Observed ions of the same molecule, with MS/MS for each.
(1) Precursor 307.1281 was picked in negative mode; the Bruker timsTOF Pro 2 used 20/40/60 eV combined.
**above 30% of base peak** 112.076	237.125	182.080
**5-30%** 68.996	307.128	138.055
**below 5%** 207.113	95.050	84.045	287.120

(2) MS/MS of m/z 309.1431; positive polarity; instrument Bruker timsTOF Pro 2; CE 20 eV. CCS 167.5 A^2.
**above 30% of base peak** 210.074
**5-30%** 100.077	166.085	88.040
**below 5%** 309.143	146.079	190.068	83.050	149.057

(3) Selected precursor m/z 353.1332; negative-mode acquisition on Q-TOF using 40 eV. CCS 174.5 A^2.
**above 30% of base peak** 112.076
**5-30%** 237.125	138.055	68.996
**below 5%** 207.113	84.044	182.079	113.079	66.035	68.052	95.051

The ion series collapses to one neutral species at 308.1354 from 307.1281 as [M-H]-; 308.1358 from 309.1431 as [M+H]+; 308.1350 from 353.1332 as [M+HCOO]-.
Top-ranked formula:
C13H19F3N2O3
Which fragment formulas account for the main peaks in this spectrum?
from the [M+HCOO]- precursor, 237.125 C12H17N2O3-, 207.113 C11H15N2O2-, 138.055 C7H8NO2-, 112.076 C6H10NO-, 68.996 CF3-
Write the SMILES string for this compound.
O=C(NC1C2COCC21)N1CCCC(O)(C(F)(F)F)CC1
